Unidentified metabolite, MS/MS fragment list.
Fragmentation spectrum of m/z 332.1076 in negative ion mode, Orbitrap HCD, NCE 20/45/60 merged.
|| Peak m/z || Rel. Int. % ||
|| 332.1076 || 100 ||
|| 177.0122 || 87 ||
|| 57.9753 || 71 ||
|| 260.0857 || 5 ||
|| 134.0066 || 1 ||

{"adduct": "[M-H]-", "formula": "C16H19N3O3S", "smiles": "CCOC(=O)N1CCC(n2c(=S)[nH]c3ccccc3c2=O)CC1", "name": "ethyl 4-(4-oxo-2-thioxo-1,4-dihydro-3(2H)-quinazolinyl)-1-piperidinecarboxylate"}
